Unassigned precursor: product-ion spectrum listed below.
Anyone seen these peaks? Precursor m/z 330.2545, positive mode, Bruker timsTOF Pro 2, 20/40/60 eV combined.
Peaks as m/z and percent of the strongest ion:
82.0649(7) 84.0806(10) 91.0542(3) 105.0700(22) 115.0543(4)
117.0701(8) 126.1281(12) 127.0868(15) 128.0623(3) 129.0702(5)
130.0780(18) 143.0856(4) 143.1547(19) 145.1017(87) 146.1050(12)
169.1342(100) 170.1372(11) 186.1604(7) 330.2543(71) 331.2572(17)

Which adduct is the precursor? [M+H]+
Determine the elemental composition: C20H31N3O
Exam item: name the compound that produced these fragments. 1-(7-methyl-1,2,3,4-tetrahydronaphthalen-1-yl)-3-{[1-(propan-2-yl)pyrrolidin-3-yl]methyl}urea
Identify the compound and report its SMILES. Cc1ccc2c(c1)C(NC(=O)NCC1CCN(C(C)C)C1)CCC2
